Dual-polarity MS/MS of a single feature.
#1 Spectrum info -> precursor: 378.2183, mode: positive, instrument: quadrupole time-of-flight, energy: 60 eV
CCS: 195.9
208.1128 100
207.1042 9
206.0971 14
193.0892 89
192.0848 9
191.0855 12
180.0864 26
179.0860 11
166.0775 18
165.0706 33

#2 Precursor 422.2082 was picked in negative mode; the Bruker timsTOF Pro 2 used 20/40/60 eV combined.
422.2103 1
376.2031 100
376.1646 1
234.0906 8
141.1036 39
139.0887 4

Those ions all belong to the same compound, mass 377.2110 from 378.2183 as [M+H]+; 377.2100 from 422.2082 as [M+HCOO]-.
formula	C23H27N3O2
fragments	from the [M+H]+ precursor, 208.1128 C15H14N+, 206.0971 C15H12N+, 193.0892 C14H11N+, 166.0775 C13H10+, 165.0706 C13H9+
smiles	c1ccccc1-c1cccc2c1CCN2CC(=O)N1CCCC(NC(C)=O)C1
